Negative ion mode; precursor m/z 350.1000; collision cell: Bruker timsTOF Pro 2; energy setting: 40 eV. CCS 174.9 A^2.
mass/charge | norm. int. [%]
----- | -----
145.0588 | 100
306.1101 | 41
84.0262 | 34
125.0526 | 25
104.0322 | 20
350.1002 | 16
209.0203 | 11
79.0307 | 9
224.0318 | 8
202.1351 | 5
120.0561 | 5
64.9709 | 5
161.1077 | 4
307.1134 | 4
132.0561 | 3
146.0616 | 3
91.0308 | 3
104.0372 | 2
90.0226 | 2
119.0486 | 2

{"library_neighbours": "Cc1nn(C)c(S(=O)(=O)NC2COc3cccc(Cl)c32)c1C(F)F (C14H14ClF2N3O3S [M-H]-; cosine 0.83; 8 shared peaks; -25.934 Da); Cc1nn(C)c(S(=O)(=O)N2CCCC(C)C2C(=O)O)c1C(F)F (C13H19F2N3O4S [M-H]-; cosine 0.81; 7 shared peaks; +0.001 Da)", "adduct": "[M-H]-", "candidate_formulas": "C13H19F2N3O4S (+2.4 ppm), C13H22NO8P (-2.9 ppm), C10H23FNO9P (-6.2 ppm); 94 CHNOPSFCl formulas within 10 ppm", "formula": "C13H19F2N3O4S", "fragments": "306.1101 C12H18F2N3O2S-; 224.0318 C6H8F2N3O2S-; 209.0203 C6H7F2N2O2S-; 145.0588 C6H7F2N2-; 125.0526 C6H6FN2-", "smiles": "Cc1nn(C)c(S(=O)(=O)N2CCCC(CC(=O)O)C2)c1C(F)F"}
